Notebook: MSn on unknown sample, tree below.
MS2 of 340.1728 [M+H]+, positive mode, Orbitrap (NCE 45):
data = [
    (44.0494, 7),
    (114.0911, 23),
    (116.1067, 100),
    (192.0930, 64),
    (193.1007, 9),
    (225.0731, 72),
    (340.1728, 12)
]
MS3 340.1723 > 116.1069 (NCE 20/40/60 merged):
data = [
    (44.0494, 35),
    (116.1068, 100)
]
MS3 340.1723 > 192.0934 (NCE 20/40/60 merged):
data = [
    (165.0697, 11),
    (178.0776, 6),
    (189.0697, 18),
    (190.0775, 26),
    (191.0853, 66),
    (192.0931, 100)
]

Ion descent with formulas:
C21H26NOS+ -(C15H12S)-> C6H14NO+
C21H26NOS+ -(C6H14NOS)-> C15H12+
Top-ranked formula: C21H25NOS. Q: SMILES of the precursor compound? Cc1ccc2c(c1)C(OC1CCN(C)CC1)c1ccccc1CS2. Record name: 2-methyl-6,11-dihydrodibenzo[b,e]thiepin-11-yl 1-methyl-4-piperidinyl ether.
